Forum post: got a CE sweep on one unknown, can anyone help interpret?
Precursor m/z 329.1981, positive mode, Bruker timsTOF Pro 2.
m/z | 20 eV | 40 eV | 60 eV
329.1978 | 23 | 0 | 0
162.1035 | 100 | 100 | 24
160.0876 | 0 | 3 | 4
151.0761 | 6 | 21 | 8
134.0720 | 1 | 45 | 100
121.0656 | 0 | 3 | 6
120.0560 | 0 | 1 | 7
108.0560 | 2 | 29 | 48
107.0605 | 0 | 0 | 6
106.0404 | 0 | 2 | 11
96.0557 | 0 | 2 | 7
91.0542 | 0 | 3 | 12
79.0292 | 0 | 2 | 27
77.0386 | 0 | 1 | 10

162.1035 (C9H12N3+) is most intense at low collision energy but is overtaken by 134.0720 (C7H8N3+) at high collision energy.
Q: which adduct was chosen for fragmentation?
[M+H]+
Fragment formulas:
162.1035 C9H12N3+; 151.0761 C9H11O2+; 134.0720 C7H8N3+; 108.0560 C5H6N3+; 106.0404 C5H4N3+; 91.0542 C7H7+; 79.0292 C4H3N2+
Which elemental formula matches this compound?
C18H24N4O2
Identify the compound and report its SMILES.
COc1cc(CNC2CCCN(c3ncccn3)C2)cc(OC)c1
